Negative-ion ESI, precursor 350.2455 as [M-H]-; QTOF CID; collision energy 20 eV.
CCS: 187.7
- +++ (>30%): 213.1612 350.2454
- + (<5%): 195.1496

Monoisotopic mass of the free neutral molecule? 351.2522
What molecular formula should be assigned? C19H33N3O3
Exercise: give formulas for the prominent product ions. 213.1612 C11H21N2O2-
Compound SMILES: CCC(NC(=O)C(C(C)C)N1CC(C)OC(C)C1)c1c(C)noc1C
